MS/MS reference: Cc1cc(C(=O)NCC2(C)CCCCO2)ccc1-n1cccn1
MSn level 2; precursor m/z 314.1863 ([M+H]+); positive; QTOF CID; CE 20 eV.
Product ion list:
strong (>30%): 185.0717 314.1869
medium (5-30%): 113.0964 202.0982
weak (<5%): 95.0857 112.1123
Ion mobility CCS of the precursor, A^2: 180.9
